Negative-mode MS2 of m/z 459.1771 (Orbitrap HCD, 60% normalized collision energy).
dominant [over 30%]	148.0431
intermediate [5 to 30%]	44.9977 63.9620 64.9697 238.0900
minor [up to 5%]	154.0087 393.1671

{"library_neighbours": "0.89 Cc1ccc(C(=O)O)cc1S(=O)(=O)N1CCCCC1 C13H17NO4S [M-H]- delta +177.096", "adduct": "[M+HCOO]-", "formula": "C20H28F2N2O3S", "groups": "amide; sulfonamide; benzene ring; piperidine", "smiles": "Cc1ccc(S(=O)(=O)N2CCCCC2)cc1C(=O)NCC1CCC(F)(F)CC1"}
